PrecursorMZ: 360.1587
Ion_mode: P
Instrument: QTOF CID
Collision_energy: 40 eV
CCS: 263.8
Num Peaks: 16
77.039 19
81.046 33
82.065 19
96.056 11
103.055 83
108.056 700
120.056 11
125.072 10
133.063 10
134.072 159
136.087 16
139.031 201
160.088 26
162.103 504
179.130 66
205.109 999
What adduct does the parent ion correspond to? [M+H]+. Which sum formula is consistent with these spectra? C18H22ClN5O. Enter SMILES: CC(NC(=O)NC1CCN(c2cccnn2)CC1)c1cccc(Cl)c1.
